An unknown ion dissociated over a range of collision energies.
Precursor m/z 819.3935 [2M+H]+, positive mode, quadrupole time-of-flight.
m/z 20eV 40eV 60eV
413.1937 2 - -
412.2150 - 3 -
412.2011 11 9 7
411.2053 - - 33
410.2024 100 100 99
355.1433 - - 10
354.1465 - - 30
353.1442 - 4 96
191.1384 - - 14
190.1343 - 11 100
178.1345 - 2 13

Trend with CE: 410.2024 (C22H28N5OS+) dominant early, 190.1343 (C11H16N3+) dominant late.
Question: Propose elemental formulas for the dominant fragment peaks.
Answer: 410.2024 C22H28N5OS+; 353.1442 C19H21N4OS+; 190.1343 C11H16N3+; 178.1345 C10H16N3+
Question: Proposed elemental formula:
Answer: C22H27N5OS
Question: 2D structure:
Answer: N1(c2ccc(CNC(=O)c3sc4nc(C)cc(C)c4c3C)cn2)CCN(C)CC1
